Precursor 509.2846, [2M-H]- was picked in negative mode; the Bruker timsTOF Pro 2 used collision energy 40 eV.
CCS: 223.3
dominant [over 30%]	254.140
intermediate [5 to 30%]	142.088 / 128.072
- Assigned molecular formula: C13H21NO4
- 2D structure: O=C(CC1CCCCO1)NC1CCCC1C(=O)O
